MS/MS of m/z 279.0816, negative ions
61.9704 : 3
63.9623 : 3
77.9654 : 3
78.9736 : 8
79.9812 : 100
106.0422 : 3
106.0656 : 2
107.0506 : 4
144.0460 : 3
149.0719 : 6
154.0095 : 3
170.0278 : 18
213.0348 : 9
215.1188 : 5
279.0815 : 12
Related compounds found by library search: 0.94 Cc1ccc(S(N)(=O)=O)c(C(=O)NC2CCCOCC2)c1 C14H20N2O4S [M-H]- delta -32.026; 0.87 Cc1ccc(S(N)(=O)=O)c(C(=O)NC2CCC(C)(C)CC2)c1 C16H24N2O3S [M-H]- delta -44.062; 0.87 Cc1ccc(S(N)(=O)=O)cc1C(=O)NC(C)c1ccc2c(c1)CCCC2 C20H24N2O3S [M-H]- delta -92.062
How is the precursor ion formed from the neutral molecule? [M-H]-
How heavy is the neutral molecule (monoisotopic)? 280.0882
Write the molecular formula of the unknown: C13H16N2O3S
Double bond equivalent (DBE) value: 7
Assigned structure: Cc1ccc(S(N)(=O)=O)c(C(=O)NC2CC=CC2)c1
Instrument: Bruker timsTOF Pro 2
Collision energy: 40 eV
